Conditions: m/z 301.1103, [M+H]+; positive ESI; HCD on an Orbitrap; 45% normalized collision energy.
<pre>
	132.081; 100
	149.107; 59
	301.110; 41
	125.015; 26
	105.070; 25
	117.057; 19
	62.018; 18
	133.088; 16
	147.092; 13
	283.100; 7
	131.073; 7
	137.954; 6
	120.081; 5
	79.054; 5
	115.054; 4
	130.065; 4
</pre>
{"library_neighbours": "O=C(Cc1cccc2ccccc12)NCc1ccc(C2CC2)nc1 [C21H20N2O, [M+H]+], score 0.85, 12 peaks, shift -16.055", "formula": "C17H17ClN2O", "diagnostic_ions": "125.015 = chlorobenzyl", "name": "2-(4-chlorophenyl)-N-[(5-cyclopropylpyridin-3-yl)methyl]acetamide", "smiles": "O=C(Cc1ccc(Cl)cc1)NCc1cncc(C2CC2)c1"}
